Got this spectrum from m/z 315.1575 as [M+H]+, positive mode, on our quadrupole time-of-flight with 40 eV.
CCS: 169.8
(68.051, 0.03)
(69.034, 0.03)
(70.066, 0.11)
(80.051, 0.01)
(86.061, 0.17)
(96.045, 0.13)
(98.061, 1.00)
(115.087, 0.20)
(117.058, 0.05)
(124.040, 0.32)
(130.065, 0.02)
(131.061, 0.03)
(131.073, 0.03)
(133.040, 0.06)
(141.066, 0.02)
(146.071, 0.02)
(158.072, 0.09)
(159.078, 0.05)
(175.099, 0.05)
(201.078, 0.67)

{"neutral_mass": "314.1491", "formula": "C15H18N6O2", "diagnostic_ions": "70.066 = pyrrolinium (proline/pyrrolidine immonium)", "rdbe": "10", "smiles": "NC(=O)C1CCN(C(=O)NCc2ccnc(-n3cccn3)c2)C1"}
